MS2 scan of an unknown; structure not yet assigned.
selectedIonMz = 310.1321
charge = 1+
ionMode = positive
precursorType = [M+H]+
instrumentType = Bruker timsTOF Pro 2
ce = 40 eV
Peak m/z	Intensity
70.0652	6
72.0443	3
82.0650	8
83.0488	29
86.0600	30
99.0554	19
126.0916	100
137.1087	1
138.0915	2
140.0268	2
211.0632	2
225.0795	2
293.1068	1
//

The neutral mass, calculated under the [M+H]+ assumption, is 310.1321 - 1.0073 = 309.1248 Da.
Taking C15H20ClN3O2 from the 33 candidates at 10 ppm (+1.4 ppm error, RDBE 7).
Main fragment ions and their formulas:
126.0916 C7H12NO+, loss of C8H9ClN2O
99.0554 C4H7N2O+, loss of C11H14ClNO
86.0600 C4H8NO+, loss of C11H13ClN2O
83.0488 C5H7O+, loss of C10H14ClN3O
82.0650 C5H8N+, loss of C10H13ClN2O2
70.0652 C4H8N+, loss of C11H13ClN2O2
Output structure CC1(C)CC(=O)NCCN1CC(=O)Nc1cccc(Cl)c1, formula C15H20ClN3O2.
